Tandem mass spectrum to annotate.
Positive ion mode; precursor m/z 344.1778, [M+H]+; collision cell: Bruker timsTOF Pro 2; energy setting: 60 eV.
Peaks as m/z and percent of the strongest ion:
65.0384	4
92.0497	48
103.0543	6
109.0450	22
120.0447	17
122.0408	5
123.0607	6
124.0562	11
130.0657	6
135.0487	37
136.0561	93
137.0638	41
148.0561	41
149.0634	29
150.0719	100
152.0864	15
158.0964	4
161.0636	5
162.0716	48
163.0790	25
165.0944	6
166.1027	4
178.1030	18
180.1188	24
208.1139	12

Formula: C19H22FN3O2
Smiles: Cc1cncc(C(=O)NC(C)c2cc(F)ccc2N2CCOCC2)c1
Name: N-{1-[5-fluoro-2-(morpholin-4-yl)phenyl]ethyl}-5-methylpyridine-3-carboxamide
